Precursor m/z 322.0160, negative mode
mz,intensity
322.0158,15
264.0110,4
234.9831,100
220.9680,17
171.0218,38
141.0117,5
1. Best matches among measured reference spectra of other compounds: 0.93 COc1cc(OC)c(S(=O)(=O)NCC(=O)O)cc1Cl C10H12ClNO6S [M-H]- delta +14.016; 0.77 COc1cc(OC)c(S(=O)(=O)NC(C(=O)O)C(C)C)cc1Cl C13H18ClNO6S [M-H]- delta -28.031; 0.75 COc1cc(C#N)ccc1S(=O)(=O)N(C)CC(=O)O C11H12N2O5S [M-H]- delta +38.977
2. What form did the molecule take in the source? [M-H]-
3. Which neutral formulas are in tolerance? C11H14ClNO6S (+0.7 ppm), C6H10F4N5O2PS (+1.2 ppm), C10H11FNO8P (+8.2 ppm), C15H5F4NO3 (+8.4 ppm); 91 CHNOPSFCl formulas within 10 ppm
4. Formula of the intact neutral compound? C11H14ClNO6S
5. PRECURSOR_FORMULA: C11H13ClNO6S-
6. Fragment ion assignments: 264.0110 C9H11ClNO4S-; 234.9831 C8H8ClO4S-; 220.9680 C7H6ClO4S-; 171.0218 C8H8ClO2-; 141.0117 C7H6ClO-
7. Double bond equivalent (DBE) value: 5
8. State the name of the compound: 2-(N-methyl-5-chloro-2,4-dimethoxybenzenesulfonamido)acetic acid
9. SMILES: COc1cc(OC)c(S(=O)(=O)N(C)CC(=O)O)cc1Cl
10. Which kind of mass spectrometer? Bruker timsTOF Pro 2
11. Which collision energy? 20 eV
12. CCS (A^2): 184.1
